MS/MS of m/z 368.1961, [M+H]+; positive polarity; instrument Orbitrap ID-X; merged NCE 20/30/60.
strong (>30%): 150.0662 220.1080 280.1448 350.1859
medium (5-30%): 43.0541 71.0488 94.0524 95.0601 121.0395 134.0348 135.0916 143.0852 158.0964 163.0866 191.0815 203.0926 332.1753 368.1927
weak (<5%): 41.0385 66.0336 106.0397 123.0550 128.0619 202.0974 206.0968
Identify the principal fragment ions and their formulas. 350.1859 C21H24N3O2+; 332.1753 C21H22N3O+; 280.1448 C17H18N3O+; 220.1080 C11H14N3O2+; 191.0815 C10H11N2O2+; 150.0662 C7H8N3O+; 121.0395 C6H5N2O+; 95.0601 C5H7N2+
Suggest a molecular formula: C21H25N3O3
Functional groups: amide, alcohol, benzene ring, pyridine, piperidine
Predicted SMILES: CC(C)C(=O)Nc1cc(C(=O)N2CCC(O)(c3ccccc3)CC2)ccn1
